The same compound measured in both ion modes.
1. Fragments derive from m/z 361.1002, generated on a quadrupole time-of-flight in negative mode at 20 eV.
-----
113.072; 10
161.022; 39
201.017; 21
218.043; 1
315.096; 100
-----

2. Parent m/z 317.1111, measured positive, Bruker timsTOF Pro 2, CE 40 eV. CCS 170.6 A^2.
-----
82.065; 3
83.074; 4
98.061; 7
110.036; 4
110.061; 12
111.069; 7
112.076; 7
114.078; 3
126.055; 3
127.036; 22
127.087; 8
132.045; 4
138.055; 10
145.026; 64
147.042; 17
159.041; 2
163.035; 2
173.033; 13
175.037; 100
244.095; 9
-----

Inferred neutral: 316.1020 from 361.1002 as [M+HCOO]-; 316.1038 from 317.1111 as [M+H]+
Q: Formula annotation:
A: C14H15F3N2O3
Q: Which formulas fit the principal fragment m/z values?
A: from the [M+H]+ precursor, 175.037 C8H6F3O+, 147.042 C7H6F3+, 145.026 C7H4F3+, 138.055 C7H8NO2+, 127.036 C7H5F2+
Q: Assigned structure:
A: NC(=O)C1CCN(C(=O)COc2cccc(C(F)(F)F)c2)C1
Q: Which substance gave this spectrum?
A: 1-{2-[3-(trifluoromethyl)phenoxy]acetyl}pyrrolidine-3-carboxamide
